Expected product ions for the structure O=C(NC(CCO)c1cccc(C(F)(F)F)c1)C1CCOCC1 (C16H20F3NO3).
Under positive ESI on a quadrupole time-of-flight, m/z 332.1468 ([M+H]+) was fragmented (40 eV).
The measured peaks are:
159.042,100;153.051,83;185.058,70;165.052,57
173.058,56;85.065,51;141.052,31;113.060,20
133.045,18;183.062,13;67.055,10;130.087,8
Collision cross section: 173.8
